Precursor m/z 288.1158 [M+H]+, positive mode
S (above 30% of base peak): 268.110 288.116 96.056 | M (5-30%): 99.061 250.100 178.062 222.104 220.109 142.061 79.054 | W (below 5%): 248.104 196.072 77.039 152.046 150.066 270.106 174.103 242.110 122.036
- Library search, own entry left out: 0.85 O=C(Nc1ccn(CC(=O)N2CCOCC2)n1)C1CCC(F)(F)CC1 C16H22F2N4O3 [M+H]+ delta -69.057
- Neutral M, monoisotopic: 287.1081
- Give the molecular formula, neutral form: C12H15F2N3O3
- What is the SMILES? O=C(O)Cn1ccc(NC(=O)C2CCC(F)(F)CC2)n1
- Instrument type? Bruker timsTOF Pro 2
- CE: stepped 20/40/60 eV
- CCS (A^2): 168.5
